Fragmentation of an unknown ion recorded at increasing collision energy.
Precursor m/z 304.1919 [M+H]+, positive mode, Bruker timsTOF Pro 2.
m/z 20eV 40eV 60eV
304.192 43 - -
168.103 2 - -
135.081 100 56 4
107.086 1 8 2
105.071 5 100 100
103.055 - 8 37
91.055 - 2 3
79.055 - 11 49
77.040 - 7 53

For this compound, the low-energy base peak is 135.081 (C9H11O+) and the high-energy base peak is 105.071 (C8H9+).
FRAGMENTS: 135.081 C9H11O+; 105.071 C8H9+; 103.055 C8H7+; 79.055 C6H7+; 77.040 C6H5+
FORMULA: C18H25NO3
SMILES: COc1ccc(C)cc1CN1C(C(=O)O)CC2CCCCC21
